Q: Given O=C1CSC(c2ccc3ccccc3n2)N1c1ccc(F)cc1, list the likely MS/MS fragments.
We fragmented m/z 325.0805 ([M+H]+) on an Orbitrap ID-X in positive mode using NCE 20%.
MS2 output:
Ion m/z & height & label \\
158.060 & 58 &  \\
214.032 & 160 & C12H8NOS+ \\
216.035 & 20 & C11H8N2OS+ \\
251.098 & 1000 & C16H12FN2+ \\
252.106 & 77 & C16H13FN2+ \\
279.093 & 89 & C17H12FN2O+ \\
325.080 & 696 & C18H14FN2OS+ \\
